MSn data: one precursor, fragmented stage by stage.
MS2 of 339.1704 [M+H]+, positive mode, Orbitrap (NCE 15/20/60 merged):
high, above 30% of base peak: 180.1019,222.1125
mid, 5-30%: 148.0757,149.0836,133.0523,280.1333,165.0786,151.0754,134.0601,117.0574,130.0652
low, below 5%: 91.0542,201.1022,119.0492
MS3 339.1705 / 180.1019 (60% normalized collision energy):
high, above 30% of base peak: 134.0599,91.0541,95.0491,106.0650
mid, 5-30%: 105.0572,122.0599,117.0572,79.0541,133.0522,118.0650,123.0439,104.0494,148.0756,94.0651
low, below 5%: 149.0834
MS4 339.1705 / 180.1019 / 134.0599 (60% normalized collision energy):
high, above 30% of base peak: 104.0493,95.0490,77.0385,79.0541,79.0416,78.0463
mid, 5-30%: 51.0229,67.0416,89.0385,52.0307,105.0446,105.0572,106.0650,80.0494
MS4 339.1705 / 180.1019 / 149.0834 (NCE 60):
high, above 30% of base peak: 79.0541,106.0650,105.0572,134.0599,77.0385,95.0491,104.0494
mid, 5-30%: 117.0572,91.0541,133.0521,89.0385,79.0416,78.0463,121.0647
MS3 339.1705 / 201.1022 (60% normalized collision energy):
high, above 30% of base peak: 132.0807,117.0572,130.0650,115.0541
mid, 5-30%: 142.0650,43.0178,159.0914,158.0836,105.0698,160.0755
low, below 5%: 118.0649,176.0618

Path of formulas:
C20H23N2O3+, minus C10H9NO gives C10H14NO2+, minus C2H6O gives C8H8NO+
C20H23N2O3+, minus C10H9NO gives C10H14NO2+, minus CH3O gives C9H11NO+
C20H23N2O3+, minus C8H10O2 gives C12H13N2O+
{"formula": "C20H22N2O3", "smiles": "COc1cccc(C(CNC(C)=O)c2c[nH]c3ccccc23)c1OC"}
